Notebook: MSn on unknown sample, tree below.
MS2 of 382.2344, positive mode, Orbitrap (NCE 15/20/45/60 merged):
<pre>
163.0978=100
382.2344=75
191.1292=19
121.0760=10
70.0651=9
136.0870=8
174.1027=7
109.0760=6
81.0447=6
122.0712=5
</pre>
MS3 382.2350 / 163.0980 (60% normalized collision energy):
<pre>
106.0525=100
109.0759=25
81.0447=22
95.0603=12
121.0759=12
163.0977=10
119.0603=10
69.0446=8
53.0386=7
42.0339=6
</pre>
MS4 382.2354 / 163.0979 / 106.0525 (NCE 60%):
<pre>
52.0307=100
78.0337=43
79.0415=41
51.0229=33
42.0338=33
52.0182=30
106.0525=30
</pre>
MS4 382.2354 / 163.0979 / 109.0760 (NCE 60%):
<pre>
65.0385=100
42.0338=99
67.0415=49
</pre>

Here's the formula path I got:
C20H28N7O+, minus C12H17N3O gives C8H11N4+, minus C2H5N2 gives C6H6N2+
C20H28N7O+, minus C12H17N3O gives C8H11N4+, minus C2H2N2 gives C6H9N2+
Which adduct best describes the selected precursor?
[M+H]+
Empirical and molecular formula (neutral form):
C20H27N7O
Write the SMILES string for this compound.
Cc1nc(C(=O)N2CCn3nc(C4CC4)cc3C2)nc(N2CCC(N)C2)c1C
